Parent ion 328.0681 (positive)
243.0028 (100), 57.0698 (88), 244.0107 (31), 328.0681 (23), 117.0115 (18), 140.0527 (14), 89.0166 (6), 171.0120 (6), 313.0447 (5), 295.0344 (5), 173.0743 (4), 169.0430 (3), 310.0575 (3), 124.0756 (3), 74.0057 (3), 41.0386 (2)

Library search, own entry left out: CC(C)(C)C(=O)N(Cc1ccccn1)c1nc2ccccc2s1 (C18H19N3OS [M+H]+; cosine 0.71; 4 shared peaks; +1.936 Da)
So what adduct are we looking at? [M+H]+
exact_mass_neutral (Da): 327.0608
Formula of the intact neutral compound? C14H15ClFN3OS
Any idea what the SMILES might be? CC(C)(C)C(=O)c1sc(Nc2ccc(F)c(Cl)c2)nc1N
What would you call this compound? 1-[4-amino-2-(3-chloro-4-fluoroanilino)-1,3-thiazol-5-yl]-2,2-dimethyl-1-propanone
Instrument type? Orbitrap ID-X
Which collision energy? NCE 45
